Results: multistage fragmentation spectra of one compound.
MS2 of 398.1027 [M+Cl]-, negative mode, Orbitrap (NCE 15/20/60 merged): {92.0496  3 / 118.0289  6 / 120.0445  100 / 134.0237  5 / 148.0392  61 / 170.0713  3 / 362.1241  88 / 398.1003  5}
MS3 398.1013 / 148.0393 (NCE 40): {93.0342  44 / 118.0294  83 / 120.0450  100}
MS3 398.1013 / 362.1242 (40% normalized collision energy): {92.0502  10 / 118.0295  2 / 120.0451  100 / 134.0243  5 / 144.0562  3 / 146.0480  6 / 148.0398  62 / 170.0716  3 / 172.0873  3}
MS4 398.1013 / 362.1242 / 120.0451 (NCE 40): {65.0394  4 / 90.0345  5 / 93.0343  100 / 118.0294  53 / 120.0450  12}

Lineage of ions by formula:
C19H17ClN5O3-, minus ClH gives C19H16N5O3-, minus C12H10N4O2 gives C7H6NO-
FORMULA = C19H17N5O3
SMILES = Cn1nc(-c2cccnc2)cc1CNC(=O)Cn1c(=O)oc2ccccc21
